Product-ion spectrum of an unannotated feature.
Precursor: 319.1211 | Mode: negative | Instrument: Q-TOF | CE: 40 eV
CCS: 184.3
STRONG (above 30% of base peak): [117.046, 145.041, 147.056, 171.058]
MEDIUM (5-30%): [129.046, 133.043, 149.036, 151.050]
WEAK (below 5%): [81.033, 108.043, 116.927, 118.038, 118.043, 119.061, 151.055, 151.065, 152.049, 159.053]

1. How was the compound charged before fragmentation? [M-H]-
2. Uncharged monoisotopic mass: 320.1285
3. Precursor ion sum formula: C15H16FN4O3-
4. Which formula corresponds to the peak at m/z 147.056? C8H7N2O-
5. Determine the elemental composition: C15H17FN4O3
6. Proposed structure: NC(=O)C1CC(F)CN1CC(=O)N1CC(=O)Nc2ccccc21
